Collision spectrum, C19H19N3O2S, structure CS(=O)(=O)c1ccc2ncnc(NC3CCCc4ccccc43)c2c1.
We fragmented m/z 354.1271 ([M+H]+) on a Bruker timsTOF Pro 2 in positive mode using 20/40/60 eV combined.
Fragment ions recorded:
INTENSE: 131.086 / 145.064 / 224.050
MODERATE: 91.055 / 118.053 / 226.046
FAINT: 116.063 / 129.071 / 354.127
